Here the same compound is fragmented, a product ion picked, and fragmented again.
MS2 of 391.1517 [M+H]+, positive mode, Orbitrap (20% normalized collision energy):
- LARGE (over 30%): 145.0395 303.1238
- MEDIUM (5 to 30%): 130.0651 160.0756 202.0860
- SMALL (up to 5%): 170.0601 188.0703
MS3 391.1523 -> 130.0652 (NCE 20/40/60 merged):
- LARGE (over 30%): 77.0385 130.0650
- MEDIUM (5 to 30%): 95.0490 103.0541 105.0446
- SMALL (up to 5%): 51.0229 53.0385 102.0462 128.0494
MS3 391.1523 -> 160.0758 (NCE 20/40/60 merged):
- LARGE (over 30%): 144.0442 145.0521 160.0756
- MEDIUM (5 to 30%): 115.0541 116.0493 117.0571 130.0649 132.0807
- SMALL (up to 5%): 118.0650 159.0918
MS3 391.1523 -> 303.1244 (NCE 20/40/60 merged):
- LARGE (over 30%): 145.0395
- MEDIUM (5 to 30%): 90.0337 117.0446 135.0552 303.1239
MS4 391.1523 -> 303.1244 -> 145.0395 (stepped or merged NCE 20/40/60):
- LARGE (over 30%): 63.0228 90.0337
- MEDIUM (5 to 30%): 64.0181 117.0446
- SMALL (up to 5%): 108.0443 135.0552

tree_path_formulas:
C20H19N6O3+ -(C11H11N5O3)-> C9H8N+
C20H19N6O3+ -(C10H9N5O2)-> C10H10NO+
- Formula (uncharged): C20H18N6O3
- Class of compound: Benzenoids > Benzene and substituted derivatives > Benzoic acids and derivatives
- Can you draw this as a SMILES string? COC(=O)C(Cc1c[nH]c2ccccc12)NC(=O)c1cccc(-n2cnnn2)c1
